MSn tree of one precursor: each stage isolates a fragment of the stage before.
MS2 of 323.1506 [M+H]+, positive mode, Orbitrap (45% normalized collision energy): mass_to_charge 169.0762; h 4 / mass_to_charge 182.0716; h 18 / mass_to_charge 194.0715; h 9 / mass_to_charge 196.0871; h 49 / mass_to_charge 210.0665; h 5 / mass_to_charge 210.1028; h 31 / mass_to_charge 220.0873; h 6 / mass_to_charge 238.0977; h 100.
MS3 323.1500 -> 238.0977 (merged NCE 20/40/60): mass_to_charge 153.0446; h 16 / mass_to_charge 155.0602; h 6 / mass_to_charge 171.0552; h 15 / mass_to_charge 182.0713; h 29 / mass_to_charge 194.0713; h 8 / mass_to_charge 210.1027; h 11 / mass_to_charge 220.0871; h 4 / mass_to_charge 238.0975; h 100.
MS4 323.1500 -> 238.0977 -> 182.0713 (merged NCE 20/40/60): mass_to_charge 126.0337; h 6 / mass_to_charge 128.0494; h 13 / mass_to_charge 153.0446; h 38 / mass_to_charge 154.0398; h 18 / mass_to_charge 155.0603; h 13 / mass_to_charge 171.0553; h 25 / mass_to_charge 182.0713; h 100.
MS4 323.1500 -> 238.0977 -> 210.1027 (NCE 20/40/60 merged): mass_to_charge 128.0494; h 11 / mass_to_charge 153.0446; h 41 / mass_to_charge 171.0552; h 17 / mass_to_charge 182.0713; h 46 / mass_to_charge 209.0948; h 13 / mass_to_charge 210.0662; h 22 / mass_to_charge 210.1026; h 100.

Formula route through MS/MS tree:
C18H19N4O2+ -(C4H7NO)-> C14H12N3O+ -(C3H4O)-> C11H8N3+
C18H19N4O2+ -(C4H7NO)-> C14H12N3O+ -(CO)-> C13H12N3+
formula	C18H18N4O2
smiles	N#Cc1cc2ccccc2nc1N1CCOC(C(=O)NC2CC2)C1
